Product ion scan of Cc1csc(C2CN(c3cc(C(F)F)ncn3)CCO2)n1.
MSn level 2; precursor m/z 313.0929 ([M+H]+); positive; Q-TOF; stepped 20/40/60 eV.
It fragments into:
large [>30%] | 313.094 [C13H15F2N4OS+]
medium [5-30%] | 124.023, 158.054 [C6H6F2N3+], 172.069 [C7H8F2N3+], 200.064, 214.080 [C9H10F2N3O+], 242.057
small [<5%] | 111.036, 125.052, 145.058, 186.048 [C7H6F2N3O+]
